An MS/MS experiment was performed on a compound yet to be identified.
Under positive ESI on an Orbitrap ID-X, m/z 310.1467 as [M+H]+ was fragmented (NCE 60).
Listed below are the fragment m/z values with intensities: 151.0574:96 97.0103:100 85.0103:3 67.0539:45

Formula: C16H23NO3S
Smiles: CN(CC1COCCO1)C(=O)C1(c2cccs2)CCCC1
